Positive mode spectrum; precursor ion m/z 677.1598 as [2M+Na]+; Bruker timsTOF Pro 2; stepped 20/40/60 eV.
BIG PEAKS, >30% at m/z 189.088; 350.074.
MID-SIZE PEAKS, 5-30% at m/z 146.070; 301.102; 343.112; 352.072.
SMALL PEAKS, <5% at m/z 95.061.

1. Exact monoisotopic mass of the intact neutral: 327.0853
2. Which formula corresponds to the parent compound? C14H15F2N3O2S
3. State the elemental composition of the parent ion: C28H30F4N6NaO4S2+
4. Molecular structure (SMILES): CN(Cc1cnn(C)c1)C(=O)CS(=O)c1ccc(F)cc1F
